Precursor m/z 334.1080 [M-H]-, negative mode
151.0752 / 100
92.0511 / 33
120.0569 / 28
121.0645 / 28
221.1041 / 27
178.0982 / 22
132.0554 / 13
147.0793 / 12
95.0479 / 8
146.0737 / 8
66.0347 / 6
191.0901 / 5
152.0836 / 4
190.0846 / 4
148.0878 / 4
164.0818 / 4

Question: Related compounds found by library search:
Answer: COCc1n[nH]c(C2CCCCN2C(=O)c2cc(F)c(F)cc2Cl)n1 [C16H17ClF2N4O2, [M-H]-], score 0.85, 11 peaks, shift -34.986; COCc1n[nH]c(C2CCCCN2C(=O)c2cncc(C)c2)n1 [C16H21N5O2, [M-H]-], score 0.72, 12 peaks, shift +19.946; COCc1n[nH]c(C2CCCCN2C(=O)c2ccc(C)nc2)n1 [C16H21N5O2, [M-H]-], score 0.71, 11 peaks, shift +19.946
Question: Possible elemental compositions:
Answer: C15H18ClN5O2 (+1.1 ppm), C13H14F5N5 (-5.0 ppm), C10H24ClFN3O4P (-7.2 ppm); 68 CHNOPSFCl formulas within 10 ppm
Question: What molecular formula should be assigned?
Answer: C15H18ClN5O2
Question: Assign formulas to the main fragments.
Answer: 221.1041 C10H13N4O2-, 178.0982 C9H12N3O-, 132.0554 C7H6N3-, 120.0569 C6H6N3-, 92.0511 C6H6N-
Question: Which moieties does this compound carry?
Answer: amide; methoxy; pyridine; piperidine; aryl chloride
Question: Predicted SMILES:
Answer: COCc1n[nH]c(C2CCCCN2C(=O)c2ccncc2Cl)n1
Question: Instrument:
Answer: Bruker timsTOF Pro 2
Question: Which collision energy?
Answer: 60 eV
Question: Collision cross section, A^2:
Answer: 176.2
